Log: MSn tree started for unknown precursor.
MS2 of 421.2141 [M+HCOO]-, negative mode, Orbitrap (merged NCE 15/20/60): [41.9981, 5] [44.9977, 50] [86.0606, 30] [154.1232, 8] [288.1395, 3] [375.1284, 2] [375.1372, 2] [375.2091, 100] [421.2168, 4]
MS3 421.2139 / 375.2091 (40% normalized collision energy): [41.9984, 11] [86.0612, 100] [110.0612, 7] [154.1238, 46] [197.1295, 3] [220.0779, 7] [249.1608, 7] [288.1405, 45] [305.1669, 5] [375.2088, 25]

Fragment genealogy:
C22H30FN2O5-, minus CH2O2 gives C21H28FN2O3-
1. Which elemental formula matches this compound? C21H29FN2O3
2. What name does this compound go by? N-[4-(4-fluorophenyl)oxan-4-yl]-1-(2-methylpropanoyl)piperidine-4-carboxamide
3. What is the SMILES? CC(C)C(=O)N1CCC(C(=O)NC2(c3ccc(F)cc3)CCOCC2)CC1
